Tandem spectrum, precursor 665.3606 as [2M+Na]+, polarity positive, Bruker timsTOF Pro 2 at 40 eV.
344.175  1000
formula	C17H24FN3O2
rdbe	7
